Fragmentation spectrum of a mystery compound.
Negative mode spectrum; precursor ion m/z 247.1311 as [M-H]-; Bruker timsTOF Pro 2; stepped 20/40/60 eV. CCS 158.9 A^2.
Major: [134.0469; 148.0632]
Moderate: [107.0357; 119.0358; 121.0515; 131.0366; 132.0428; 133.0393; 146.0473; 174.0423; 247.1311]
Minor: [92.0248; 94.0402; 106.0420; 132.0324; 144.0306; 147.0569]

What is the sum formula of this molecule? C11H16N6O
Structure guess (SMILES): CCC(C)NC(=O)Cn1cnc2c(N)ncnc21
Compound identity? 2-(6-amino-9H-purin-9-yl)-N-(butan-2-yl)acetamide
